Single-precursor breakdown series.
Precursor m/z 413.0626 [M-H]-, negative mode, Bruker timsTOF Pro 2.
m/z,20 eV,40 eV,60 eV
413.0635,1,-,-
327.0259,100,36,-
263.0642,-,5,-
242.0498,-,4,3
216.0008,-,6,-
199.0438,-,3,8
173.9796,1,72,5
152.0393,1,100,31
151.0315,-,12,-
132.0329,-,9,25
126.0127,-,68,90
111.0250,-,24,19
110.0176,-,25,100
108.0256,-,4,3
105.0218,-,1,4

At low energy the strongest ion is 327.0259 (C13H9F2N2O4S-), but at high energy 110.0176 (C6H3FO-) outgrows it.
Fragments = 327.0259 C13H9F2N2O4S-, 151.0315 C7H4FN2O-, 132.0329 C7H4N2O-, 111.0250 C6H4FO-, 110.0176 C6H3FO-
Formula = C17H16F2N2O6S
Smiles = NC(=O)c1ccc(NS(=O)(=O)c2ccc(OCCCC(=O)O)c(F)c2)c(F)c1
